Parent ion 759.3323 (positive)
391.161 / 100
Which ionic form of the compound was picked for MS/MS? [2M+Na]+
Which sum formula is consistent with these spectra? C19H23F3N2O2
Composition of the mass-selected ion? C38H46F6N4NaO4+
Instrument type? Bruker timsTOF Pro 2
Energy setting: 20 eV
Collision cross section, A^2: 263.2
